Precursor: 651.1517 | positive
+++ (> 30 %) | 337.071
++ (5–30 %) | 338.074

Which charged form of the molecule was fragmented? [2M+Na]+
Determine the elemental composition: C15H11FN4O3
Instrument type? Bruker timsTOF Pro 2
CE: 20/40/60 eV combined
CCS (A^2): 227.2
